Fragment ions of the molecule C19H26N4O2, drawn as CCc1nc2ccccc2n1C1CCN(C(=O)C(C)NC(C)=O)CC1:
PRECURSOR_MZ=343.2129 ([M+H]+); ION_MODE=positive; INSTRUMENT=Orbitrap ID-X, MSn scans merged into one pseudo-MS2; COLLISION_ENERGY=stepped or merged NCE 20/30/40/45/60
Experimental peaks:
strong (>30%): 343.2124 [C19H27N4O2+] 147.0914 [C9H11N2+] 132.0680 [C8H8N2+] 131.0602 [C8H7N2+]
medium (5-30%): 119.0602 [C7H7N2+] 104.0493 95.0490 [C6H7O+] 92.0493 [C6H6N+] 84.0803 [C5H10N+] 77.0384 [C6H5+] 65.0385 [C5H5+] 56.0492 [C3H6N+] 55.0540 [C4H7+] 44.0493 [C2H6N+]
weak (<5%): 195.1489 105.0696
